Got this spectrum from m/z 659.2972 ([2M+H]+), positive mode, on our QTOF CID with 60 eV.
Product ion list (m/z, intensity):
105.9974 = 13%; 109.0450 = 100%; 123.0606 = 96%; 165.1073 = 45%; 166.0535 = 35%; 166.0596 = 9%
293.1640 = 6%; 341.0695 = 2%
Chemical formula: C16H24FNO3S. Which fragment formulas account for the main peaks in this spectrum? 166.0535 C5H12NO3S+, 165.1073 C11H14F+, 109.0450 C7H6F+, 105.9974 C2H4NO2S+. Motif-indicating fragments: 109.0450 = fluorobenzyl. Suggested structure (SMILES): CC(C)S(=O)(=O)CC(=O)NC(c1cccc(F)c1)C(C)(C)C.
